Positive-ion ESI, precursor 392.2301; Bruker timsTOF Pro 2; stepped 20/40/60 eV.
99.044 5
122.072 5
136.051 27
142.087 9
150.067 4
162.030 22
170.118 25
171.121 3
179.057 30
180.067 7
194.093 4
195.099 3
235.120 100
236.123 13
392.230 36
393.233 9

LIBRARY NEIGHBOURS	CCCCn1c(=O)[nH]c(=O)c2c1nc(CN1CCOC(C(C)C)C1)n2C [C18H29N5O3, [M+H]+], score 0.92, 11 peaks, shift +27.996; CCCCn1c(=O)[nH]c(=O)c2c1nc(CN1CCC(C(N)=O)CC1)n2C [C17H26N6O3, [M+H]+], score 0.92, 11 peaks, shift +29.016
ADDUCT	[M+H]+
NEUTRAL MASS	391.2220
CANDIDATE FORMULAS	C19H29N5O4 (+2.2 ppm), C18H34ClN3O4 (-2.5 ppm), C17H28F3N5O2 (+8.5 ppm), C16H31ClFN7O (-8.8 ppm); 43 CHNOPSFCl formulas within 10 ppm
FORMULA	C19H29N5O4
PRECURSOR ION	C19H30N5O4+
FRAGMENTS	235.120 C11H15N4O2+, 179.057 C7H7N4O2+, 170.118 C9H16NO2+, 162.030 C7H4N3O2+, 142.087 C7H12NO2+, 99.044 C5H7O2+
SMILES	CCCCn1c(=O)[nH]c(=O)c2c1nc(CN1CCC(C(=O)OCC)CC1)n2C
